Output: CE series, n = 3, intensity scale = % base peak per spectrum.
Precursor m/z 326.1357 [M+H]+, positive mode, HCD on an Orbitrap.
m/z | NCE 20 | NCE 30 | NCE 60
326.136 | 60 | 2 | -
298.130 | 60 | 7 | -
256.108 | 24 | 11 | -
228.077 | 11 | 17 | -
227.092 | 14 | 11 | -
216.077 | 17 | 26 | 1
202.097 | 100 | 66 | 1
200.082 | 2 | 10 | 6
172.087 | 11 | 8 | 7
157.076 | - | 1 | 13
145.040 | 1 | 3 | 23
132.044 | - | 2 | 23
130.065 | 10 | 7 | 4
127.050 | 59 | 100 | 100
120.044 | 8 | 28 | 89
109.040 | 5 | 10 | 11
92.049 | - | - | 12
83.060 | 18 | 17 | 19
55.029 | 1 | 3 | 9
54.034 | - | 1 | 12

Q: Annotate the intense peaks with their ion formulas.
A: 256.108 C14H14N3O2+; 228.077 C12H10N3O2+; 216.077 C11H10N3O2+; 202.097 C11H12N3O+; 200.082 C11H10N3O+; 172.087 C10H10N3+; 157.076 C10H9N2+; 132.044 C8H6NO+
Q: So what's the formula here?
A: C15H15N7O2
Q: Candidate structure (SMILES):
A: Cn1ccnc1C(=O)c1ccc(NC(=O)CCn2cnnn2)cc1
